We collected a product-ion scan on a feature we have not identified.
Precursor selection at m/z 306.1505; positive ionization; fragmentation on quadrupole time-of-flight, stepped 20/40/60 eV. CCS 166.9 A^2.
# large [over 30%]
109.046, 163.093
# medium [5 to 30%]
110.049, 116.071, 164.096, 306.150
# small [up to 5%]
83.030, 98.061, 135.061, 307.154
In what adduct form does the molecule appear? [M+H]+
Deduce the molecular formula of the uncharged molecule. C17H20FNO3
What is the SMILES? O=C(O)C1CCN(C(=O)C2(c3ccc(F)cc3)CCCC2)C1
